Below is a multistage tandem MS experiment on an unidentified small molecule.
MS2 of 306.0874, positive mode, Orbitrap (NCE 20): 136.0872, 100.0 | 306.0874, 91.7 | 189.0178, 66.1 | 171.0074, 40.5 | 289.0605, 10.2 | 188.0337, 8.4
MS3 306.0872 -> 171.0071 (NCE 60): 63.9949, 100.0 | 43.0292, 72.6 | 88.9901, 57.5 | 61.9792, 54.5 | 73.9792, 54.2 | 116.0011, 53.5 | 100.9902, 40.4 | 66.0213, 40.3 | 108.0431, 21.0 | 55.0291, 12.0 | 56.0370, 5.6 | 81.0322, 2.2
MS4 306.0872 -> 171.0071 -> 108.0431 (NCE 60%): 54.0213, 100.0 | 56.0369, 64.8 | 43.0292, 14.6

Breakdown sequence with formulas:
C12H13ClN7O+ -(C7H9N3)-> C5H4ClN4O+ -(CClO)-> C4H4N4+
Q: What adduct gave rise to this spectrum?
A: [M+H]+
Q: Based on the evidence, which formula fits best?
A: C12H12ClN7O
Q: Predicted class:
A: Diazines / Pyrazines
Q: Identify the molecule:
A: 3,5-diamino-6-chloro-N-(N-phenylcarbamimidoyl)pyrazine-2-carboxamide
Q: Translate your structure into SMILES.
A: NC(=NC(=O)c1nc(Cl)c(N)nc1N)Nc1ccccc1
